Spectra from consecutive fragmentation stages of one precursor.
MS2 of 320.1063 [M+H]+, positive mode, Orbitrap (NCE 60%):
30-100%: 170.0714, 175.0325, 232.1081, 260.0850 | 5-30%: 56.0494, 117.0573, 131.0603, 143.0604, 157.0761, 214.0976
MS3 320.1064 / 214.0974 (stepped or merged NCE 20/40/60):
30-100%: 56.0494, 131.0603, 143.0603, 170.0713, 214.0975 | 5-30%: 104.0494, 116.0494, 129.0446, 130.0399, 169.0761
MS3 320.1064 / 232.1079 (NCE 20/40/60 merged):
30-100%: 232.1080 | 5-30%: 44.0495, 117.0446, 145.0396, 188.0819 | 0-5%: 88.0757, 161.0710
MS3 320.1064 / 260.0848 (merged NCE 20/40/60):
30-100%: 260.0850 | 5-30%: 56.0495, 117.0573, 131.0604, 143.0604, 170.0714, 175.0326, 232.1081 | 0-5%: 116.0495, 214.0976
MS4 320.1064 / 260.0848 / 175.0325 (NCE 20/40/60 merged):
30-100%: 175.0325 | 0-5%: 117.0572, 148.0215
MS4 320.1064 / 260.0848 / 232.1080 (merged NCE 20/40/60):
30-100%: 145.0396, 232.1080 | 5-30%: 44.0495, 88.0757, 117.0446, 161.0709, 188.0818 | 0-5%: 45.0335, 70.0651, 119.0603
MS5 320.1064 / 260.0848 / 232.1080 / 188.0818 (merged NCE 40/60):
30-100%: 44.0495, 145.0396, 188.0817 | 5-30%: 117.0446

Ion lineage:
C15H18N3O3S+, minus C3H6O2S gives C12H12N3O+
C15H18N3O3S+, minus C2H4O2 gives C13H14N3OS+, minus C4H7NO gives C9H7N2S+
formula	C15H17N3O3S
smiles	COC(=O)CSc1nc(N2CCOCC2)c2ccccc2n1
